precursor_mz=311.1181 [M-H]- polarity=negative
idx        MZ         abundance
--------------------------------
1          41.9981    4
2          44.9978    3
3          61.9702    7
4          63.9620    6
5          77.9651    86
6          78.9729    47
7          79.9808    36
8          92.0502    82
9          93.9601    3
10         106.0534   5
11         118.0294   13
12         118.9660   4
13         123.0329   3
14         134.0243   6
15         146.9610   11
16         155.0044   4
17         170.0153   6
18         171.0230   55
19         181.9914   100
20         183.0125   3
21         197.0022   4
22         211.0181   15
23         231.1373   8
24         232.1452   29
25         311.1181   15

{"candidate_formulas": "C12H22ClFN2O4 (+0.5 ppm), C13H20N4O3S (-0.8 ppm), C14H13FN8 (+2.1 ppm), C12H24O7S (+3.5 ppm); 20 CHNOPSFCl formulas within 5 ppm", "formula": "C13H20N4O3S", "fragments": "181.9914 C7H4NO3S-, 92.0502 C6H6N-, 77.9651 NO2S-", "rdbe": "6", "smiles": "CN1CCN(CC(=O)Nc2ccc(S(N)(=O)=O)cc2)CC1", "instrument": "Orbitrap ID-X", "collision_energy": "60% (normalized)"}
